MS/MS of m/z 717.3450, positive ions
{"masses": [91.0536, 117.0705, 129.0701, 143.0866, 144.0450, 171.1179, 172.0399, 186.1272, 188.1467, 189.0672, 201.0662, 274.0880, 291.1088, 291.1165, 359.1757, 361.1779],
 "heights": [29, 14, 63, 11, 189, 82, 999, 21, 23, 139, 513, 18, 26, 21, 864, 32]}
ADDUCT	[2M+H]+
NEUTRAL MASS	358.1681
FORMULA	C23H22N2O2
FRAGMENTS	359.1757 C23H23N2O2+; 201.0662 C11H9N2O2+; 172.0399 C10H6NO2+
RDBE	14
NAME	3-{3-phenyl-octahydrocyclopenta[b]pyrrole-1-carbonyl}-1,2-dihydroisoquinolin-1-one
SMILES	O=C(c1cc2ccccc2c(=O)[nH]1)N1CC(c2ccccc2)C2CCCC21
INSTRUMENT	Bruker timsTOF Pro 2
COLLISION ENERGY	60 eV
CCS	277.0
